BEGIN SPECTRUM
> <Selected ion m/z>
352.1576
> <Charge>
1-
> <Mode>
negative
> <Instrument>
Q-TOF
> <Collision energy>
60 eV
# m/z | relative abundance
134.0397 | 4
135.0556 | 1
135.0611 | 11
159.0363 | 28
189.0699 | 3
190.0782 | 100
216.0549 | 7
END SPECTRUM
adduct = [M-H]-
neutral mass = 353.1652
fragments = 190.0782 C10H9FN3-, 159.0363 C9H4FN2-
formula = C19H20FN5O
rdbe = 12
groups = amide, benzene ring, imidazole, pyrazole, aryl fluoride
smiles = Cc1n[nH]c(NC(=O)C2CCn3c(cnc3C)C2)c1-c1cccc(F)c1
